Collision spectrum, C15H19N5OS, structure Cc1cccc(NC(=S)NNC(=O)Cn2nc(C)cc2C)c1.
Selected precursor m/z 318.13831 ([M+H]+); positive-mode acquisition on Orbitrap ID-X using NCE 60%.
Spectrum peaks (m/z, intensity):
S, above 30% of base peak: 97.07568,109.07571 | M, 5-30%: 73.03927,150.03700,55.02880,58.99469 | W, below 5%: 91.05391,110.08353,43.01764,82.06477,68.04913,79.05387
